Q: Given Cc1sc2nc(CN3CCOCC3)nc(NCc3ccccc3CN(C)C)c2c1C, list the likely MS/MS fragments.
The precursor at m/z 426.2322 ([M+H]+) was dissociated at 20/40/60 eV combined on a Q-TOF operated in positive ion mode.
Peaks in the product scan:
77.039, 3
79.054, 3
100.076, 6
103.054, 3
105.070, 69
118.066, 16
120.081, 3
148.113, 67
150.038, 3
177.049, 22
278.075, 2
279.084, 4
282.106, 6
294.106, 15
296.121, 15
381.174, 9
426.233, 100
